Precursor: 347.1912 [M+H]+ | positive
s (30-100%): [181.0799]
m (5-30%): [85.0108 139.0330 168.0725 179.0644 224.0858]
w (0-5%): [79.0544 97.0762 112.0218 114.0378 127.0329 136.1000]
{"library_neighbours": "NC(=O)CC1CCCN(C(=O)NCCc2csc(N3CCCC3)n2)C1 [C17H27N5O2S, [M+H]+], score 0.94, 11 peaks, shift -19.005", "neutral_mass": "346.1827", "candidate_formulas": "C18H26N4OS (+3.4 ppm), C10H22N10O4 (+4.0 ppm), C17H28ClFN2O2 (+4.6 ppm), C15H24F2N4O3 (+6.6 ppm), C9H25F2N8O2P (+9.6 ppm); 38 CHNOPSFCl formulas within 10 ppm", "formula": "C18H26N4OS", "precursor_ion": "C18H27N4OS+", "fragments": "224.0858 C10H14N3OS+; 181.0799 C9H13N2S+; 179.0644 C9H11N2S+; 168.0725 C8H12N2S+; 139.0330 C6H7N2S+; 127.0329 C5H7N2S+; 97.0762 C5H9N2+", "rdbe": "8", "smiles": "O=C(NCCc1csc(N2CCCC2)n1)N1CC2CC=CCC2C1", "instrument": "Bruker timsTOF Pro 2", "collision_energy": "60 eV", "ccs": "187.1"}
